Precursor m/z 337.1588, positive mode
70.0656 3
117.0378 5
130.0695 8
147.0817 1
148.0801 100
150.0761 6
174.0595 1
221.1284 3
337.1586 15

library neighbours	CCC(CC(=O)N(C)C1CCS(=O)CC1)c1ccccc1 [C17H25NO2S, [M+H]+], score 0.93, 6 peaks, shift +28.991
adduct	[M+H]+
neutral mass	336.1508
formula	C17H24N2O3S
precursor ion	C17H25N2O3S+
fragments	148.0801 C6H14NOS+, 130.0695 C6H12NS+, 117.0378 C5H9OS+
smiles	O=C(NCC1CCOc2ccccc21)N(C)C1CCS(=O)CC1
instrument	Bruker timsTOF Pro 2
collision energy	20 eV
ccs	174.7
